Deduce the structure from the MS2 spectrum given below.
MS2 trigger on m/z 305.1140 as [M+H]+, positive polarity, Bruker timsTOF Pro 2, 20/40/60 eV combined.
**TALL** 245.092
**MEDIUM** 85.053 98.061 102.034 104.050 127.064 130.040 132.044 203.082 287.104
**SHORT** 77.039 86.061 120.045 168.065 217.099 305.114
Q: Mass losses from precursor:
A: C2H4O2 (acetic acid) to 245.092
Q: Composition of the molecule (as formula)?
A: C15H16N2O5
Q: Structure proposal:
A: C(Oc1ccc(C#N)cc1)C(=O)N1CCOCC1CC(=O)O
Q: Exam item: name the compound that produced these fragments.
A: 2-{4-[2-(4-cyanophenoxy)acetyl]morpholin-3-yl}acetic acid
